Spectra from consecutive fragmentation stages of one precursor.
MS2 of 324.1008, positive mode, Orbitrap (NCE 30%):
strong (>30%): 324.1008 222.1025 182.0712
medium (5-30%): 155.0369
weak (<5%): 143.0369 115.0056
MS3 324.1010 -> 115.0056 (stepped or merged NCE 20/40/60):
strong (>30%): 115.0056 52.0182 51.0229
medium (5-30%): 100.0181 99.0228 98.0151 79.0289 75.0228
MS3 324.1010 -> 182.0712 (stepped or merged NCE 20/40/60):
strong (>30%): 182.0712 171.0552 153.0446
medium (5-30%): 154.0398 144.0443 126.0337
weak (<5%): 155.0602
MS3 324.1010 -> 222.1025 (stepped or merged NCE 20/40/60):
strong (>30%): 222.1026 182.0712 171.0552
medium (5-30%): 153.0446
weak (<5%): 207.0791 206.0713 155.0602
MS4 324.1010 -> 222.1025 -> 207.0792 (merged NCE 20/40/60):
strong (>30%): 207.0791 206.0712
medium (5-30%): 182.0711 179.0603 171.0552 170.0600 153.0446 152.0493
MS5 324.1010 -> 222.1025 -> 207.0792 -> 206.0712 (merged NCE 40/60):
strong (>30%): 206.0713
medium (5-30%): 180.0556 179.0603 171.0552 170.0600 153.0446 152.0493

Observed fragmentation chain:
C17H15ClN5+ -(C13H11N3)-> C4H4ClN2+
C17H15ClN5+ -(C6H7ClN2)-> C11H8N3+
C17H15ClN5+ -(C3H3ClN2)-> C14H12N3+ -(CH3)-> C13H9N3+ -(H)-> C13H8N3+
1. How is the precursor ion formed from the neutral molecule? [M+H]+
2. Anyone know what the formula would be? C17H14ClN5
3. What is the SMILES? N#Cc1cc(N2CC(Cn3cc(Cl)cn3)C2)nc2ccccc12
